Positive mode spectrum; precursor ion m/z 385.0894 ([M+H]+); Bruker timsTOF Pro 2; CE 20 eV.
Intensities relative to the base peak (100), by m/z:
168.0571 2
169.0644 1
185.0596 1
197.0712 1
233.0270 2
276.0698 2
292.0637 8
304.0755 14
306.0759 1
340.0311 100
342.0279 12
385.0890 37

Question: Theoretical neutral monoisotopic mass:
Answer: 384.0814
Question: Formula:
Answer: C16H20N2O5S2
Question: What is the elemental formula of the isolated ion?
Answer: C16H21N2O5S2+
Question: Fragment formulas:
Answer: 340.0311 C14H14NO5S2+
Question: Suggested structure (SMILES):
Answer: CN(C)S(=O)(=O)c1ccc(Oc2ccc(S(=O)(=O)N(C)C)cc2)cc1
